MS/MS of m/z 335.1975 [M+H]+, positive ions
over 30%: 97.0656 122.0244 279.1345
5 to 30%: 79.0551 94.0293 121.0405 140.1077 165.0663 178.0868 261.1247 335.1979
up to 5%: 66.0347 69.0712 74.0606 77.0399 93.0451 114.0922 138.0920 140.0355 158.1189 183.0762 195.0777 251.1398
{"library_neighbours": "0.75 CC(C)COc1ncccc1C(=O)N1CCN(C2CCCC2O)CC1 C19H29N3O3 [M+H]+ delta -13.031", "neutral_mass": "334.1893", "formula": "C18H26N2O4", "fragments": "279.1345 C14H19N2O4+, 122.0244 C6H4NO2+, 97.0656 C6H9O+", "neutral_losses": "C4H8 (butene) to 279.1345", "smiles": "CC(C)COc1ncccc1C(=O)N1CCOC2(CCCOC2)C1", "instrument": "Bruker timsTOF Pro 2", "collision_energy": "stepped 20/40/60 eV", "ccs": "178.8"}
